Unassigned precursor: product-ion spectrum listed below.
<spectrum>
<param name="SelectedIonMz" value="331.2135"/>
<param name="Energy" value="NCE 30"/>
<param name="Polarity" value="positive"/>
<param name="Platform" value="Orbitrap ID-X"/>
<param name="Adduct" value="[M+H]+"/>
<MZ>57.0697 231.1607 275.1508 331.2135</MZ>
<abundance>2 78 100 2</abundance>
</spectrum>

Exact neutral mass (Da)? 330.2056
Formula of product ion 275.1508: C14H19N4O2+
Formula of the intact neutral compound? C18H26N4O2
Contained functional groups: carbamate, pyrrolidine
Tentative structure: CC(C)(C)OC(=O)N1CC2CN(c3cc4c(nn3)CCC4)CC2C1
